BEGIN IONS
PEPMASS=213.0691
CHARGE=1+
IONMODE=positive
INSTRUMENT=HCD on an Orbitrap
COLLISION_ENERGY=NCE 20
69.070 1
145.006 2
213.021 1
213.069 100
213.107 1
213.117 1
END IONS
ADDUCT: [M+H]+
CANDIDATE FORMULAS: C9H12N2O2S (-0.6 ppm), C7H14FO4P (+2.1 ppm), C17H8 (-3.7 ppm), C6H10F2N2O4 (+4.5 ppm); 7 CHNOPSFCl formulas within 5 ppm
FORMULA: C9H12N2O2S
GROUPS: carboxylic acid, thiazole
SMILES: O=C(O)c1csc(NC2CCCC2)n1
